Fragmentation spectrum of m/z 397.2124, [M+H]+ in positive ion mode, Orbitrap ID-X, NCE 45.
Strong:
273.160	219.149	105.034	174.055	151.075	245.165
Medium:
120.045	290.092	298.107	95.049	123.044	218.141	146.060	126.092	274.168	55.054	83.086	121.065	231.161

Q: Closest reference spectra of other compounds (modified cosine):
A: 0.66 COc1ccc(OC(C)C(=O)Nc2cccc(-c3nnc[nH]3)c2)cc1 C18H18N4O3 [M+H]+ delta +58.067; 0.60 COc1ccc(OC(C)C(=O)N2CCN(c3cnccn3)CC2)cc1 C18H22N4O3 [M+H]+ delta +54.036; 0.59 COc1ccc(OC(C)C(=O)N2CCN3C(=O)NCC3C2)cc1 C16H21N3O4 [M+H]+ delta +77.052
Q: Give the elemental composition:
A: C23H28N2O4
Q: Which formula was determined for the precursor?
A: C23H29N2O4+
Q: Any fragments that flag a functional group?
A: 105.034 = benzoyl
Q: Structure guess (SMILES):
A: COc1ccccc1OC(C)C(=O)Nc1cccc(C(=O)N2CCC(C)CC2)c1
